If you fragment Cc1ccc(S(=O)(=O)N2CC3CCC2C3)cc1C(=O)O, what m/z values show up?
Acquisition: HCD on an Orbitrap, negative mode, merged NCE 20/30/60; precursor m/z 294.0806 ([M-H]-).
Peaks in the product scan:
mass      RA
===================
63.9620   64
64.9698   30
160.0432  100
250.0901  82
294.0801  54
